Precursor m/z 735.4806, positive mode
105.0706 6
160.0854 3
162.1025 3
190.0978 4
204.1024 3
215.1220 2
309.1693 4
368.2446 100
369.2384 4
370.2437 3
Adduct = [2M+H]+
Formula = C21H29N5O
Fragments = 368.2446 C21H30N5O+; 309.1693 C18H21N4O+; 190.0978 C10H12N3O+; 105.0706 C8H9+
Rdbe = 10
Groups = amide; tertiary amine; benzene ring; piperidine; pyrimidine
Smiles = CCN(C)Cc1cccc(CNC(=O)C2CCN(c3ncccn3)CC2)c1
Instrument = Bruker timsTOF Pro 2
Collision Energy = stepped 20/40/60 eV
Ccs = 269.2
